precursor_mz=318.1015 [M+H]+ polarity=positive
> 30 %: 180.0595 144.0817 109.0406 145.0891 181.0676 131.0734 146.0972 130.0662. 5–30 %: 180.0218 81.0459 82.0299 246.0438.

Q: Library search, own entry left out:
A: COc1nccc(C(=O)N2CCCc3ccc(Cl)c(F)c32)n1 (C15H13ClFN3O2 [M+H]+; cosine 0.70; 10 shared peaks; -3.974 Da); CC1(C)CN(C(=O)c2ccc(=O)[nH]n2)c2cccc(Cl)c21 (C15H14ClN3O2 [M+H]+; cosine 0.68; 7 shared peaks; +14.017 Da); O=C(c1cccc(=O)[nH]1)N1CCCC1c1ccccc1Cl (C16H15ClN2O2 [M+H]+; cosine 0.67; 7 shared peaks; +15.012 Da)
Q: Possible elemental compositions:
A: C9H18F2N3O5P (-3.1 ppm), C16H16ClN3O2 (+3.5 ppm), C10H17F2NO8 (+6.3 ppm), C10H16F4N3O2P (+8.2 ppm); 53 CHNOPSFCl formulas within 10 ppm
Q: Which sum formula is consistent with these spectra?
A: C16H16ClN3O2
Q: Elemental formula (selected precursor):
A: C16H17ClN3O2+
Q: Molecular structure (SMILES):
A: COc1nccc(C(=O)N2CCCc3ccc(Cl)c(C)c32)n1
Q: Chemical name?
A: 7-chloro-1-(2-methoxypyrimidine-4-carbonyl)-8-methyl-1,2,3,4-tetrahydroquinoline
Q: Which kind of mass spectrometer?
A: Bruker timsTOF Pro 2
Q: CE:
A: 60 eV
